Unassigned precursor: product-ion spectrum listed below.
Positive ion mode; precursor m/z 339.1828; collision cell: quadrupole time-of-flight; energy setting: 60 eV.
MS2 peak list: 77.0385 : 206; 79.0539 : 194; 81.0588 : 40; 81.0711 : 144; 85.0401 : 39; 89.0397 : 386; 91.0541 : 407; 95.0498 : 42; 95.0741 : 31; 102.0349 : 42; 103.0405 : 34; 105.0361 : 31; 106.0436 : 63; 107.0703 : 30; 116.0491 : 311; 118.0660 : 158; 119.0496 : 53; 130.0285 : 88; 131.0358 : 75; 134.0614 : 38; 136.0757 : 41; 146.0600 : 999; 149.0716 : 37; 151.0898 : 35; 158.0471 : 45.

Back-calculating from [M+H]+, 339.1828 - 1.0073 yields a neutral mass of 338.1755 Da.
There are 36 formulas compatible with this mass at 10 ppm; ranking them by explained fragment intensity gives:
C16H23FN4O3 +0.3 ppm, 100%
C16H26N4O2S -6.3 ppm, 99%
C12H22N10S +1.7 ppm, 98%
C19H22N4O2 +3.7 ppm, 97%
Fragment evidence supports C19H22N4O2 and C16H23FN4O3 equally; accepted formula C19H22N4O2 at +3.7 ppm with RDBE 11.
Explained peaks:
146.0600 C9H8NO+, loss of C10H15N3O
118.0660 C8H8N+, loss of C11H15N3O2
116.0491 C8H6N+, loss of C11H17N3O2
91.0541 C7H7+, loss of C12H16N4O2; benzyl/tropylium
89.0397 C7H5+, loss of C12H18N4O2
79.0539 C6H7+, loss of C13H16N4O2
77.0385 C6H5+, loss of C13H18N4O2; phenyl
Fragments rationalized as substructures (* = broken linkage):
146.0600 *Cc1ccc(C#N)c(OC)c1
118.0660 *Cc1ccc(C#N)c(*)c1
116.0491 *Cc1ccc(C#N)c(*)c1
Result: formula C19H22N4O2, SMILES COc1cc(CN2CCC3(CC2)CC3c2nnc(C)o2)ccc1C#N
